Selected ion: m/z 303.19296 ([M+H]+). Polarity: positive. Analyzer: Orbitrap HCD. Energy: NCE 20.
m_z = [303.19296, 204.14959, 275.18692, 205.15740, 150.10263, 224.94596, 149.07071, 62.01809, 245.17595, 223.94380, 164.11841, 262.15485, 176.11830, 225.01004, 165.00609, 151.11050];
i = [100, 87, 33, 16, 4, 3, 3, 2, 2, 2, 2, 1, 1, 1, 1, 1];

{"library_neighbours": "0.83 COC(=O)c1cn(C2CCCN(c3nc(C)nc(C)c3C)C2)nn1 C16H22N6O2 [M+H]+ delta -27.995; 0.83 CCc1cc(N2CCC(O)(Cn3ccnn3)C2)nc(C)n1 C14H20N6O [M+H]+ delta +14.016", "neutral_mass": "302.1855", "formula": "C15H22N6O", "smiles": "n1nc(CO)cn1C1CCCN(c2ccnc(C(C)C)n2)C1"}
